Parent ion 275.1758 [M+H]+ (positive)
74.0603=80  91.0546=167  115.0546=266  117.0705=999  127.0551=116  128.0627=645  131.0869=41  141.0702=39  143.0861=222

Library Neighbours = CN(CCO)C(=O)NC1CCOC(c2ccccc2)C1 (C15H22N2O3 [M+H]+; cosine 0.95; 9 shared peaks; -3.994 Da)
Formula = C16H22N2O2
Fragments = 143.0861 C11H11+, 131.0869 C10H11+, 128.0627 C10H8+, 127.0551 C10H7+, 117.0705 C9H9+, 115.0546 C9H7+, 91.0546 C7H7+, 74.0603 C3H8NO+
Diagnostic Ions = 91.0546 = benzyl/tropylium
Smiles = c1(C2CC(NC(=O)NC(C)C=C)CCO2)ccccc1
Name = 3-(but-3-en-2-yl)-1-(2-phenyloxan-4-yl)urea
Instrument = Bruker timsTOF Pro 2
Collision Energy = 40 eV
Ccs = 164.9
